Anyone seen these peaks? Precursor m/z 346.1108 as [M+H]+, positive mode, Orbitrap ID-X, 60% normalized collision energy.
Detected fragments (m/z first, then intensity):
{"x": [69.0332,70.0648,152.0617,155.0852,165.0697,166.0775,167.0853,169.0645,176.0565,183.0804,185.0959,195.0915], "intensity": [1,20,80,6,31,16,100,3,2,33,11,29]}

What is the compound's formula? C18H19NO4S. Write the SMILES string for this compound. Cc1ccc(-c2ccc(S(=O)(=O)N3CCCC3C(=O)O)cc2)cc1.
